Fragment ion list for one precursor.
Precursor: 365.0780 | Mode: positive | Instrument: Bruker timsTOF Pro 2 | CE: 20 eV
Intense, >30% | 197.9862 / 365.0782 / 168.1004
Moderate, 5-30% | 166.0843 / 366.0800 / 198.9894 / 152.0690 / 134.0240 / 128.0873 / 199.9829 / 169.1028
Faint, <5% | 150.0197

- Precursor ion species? [M+H]+
- Monoisotopic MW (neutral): 364.0705
- Which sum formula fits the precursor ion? C14H16F3N2O4S+
- Major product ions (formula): 197.9862 C7H4NO4S+; 168.1004 C7H13F3N+; 166.0843 C7H11F3N+
- Annotate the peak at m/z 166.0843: C7H11F3N+
- Anyone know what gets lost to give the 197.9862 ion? C7H12F3N
- Best-fit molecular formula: C14H15F3N2O4S
- RDBE: 7
- What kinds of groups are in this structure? sulfonamide; benzene ring; piperidine; trifluoromethyl
- Can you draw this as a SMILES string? CC1C(C(F)(F)F)CCCN1S(=O)(=O)c1ccc2[nH]c(=O)oc2c1
